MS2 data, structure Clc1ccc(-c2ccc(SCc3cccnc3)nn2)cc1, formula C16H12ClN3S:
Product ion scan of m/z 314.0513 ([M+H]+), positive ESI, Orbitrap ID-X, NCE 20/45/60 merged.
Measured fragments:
65.038/7 92.049/43 93.057/14 117.057/11 124.021/24 156.068/3 191.037/7 204.045/3 222.002/4 280.064/44 281.071/10 314.051/100
